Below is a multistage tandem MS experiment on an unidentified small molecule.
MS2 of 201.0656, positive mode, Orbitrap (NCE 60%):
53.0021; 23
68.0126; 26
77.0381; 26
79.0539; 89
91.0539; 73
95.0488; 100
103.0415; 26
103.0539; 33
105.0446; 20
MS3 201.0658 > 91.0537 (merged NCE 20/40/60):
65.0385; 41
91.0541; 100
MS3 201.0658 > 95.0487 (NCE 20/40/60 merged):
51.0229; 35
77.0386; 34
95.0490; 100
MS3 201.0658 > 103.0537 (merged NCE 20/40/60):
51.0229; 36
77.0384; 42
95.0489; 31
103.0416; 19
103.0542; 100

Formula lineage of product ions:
C11H9N2O2+ -(C4H2N2O2)-> C7H7+
ADDUCT: [M+H-H2O]+
FORMULA: C11H10N2O3
SMILES: Cc1ccc(-n2[nH]c(C(=O)O)cc2=O)cc1
